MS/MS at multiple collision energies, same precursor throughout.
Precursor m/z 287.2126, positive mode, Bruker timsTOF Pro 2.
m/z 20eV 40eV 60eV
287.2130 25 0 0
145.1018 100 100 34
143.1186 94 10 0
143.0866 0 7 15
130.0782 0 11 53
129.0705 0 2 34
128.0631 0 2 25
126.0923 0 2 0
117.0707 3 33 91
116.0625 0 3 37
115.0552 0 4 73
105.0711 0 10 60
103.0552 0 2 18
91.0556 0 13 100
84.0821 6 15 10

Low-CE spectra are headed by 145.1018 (C11H13+); high-CE spectra are headed by 91.0556 (C7H7+).
ADDUCT	[M+H]+
FORMULA	C18H26N2O
SMILES	CC(=O)NC1CCN(C2CCCCc3ccccc32)CC1
